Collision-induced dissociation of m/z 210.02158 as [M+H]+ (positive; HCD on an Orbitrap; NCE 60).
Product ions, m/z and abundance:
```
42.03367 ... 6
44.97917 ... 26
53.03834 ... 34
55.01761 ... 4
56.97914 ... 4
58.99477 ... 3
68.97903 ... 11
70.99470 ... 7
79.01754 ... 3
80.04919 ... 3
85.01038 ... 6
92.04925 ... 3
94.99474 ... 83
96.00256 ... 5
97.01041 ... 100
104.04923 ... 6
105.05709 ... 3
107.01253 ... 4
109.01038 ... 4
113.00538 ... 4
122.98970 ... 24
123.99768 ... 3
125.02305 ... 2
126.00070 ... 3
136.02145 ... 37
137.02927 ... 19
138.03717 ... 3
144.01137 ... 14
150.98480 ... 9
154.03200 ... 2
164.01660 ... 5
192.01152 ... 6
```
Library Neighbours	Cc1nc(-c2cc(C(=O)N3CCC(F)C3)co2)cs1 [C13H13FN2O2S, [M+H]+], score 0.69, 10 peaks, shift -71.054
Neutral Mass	209.0147
Candidate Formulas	C7H9F2NS2 (-0.7 ppm), C9H7NO3S (-1.7 ppm), C7HF2N5O (-2.9 ppm), C6H5F2NO5 (+3.5 ppm)
Formula	C9H7NO3S
Precursor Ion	C9H8NO3S+
Fragments	192.01152 C9H6NO2S+, 137.02927 C7H7NS+, 136.02145 C7H6NS+, 68.97903 C3HS+, 53.03834 C4H5+
Rdbe	7
Groups	carboxylic acid, furan, thiazole
Smiles	Cc1nc(-c2cc(C(=O)O)co2)cs1
